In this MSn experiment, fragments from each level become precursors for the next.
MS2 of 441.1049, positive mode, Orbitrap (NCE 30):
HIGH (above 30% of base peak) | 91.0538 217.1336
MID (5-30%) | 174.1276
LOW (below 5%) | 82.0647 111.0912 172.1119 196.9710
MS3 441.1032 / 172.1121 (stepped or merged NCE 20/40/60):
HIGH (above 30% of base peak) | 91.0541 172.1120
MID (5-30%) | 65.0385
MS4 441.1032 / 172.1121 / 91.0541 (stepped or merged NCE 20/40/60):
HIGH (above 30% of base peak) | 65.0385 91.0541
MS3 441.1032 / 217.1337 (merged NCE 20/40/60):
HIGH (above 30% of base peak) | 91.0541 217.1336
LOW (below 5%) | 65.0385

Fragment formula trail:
C20H22BrN6O+, minus C8H8BrN5O gives C12H14N+, minus C5H7N gives C7H7+
C20H22BrN6O+, minus C7H5BrN4 gives C13H17N2O+
{"adduct": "[M+H]+", "formula": "C20H21BrN6O", "smiles": "O=C(NC1CCN(Cc2ccccc2)CC1)c1nnn(-c2ccc(Br)cc2)n1"}
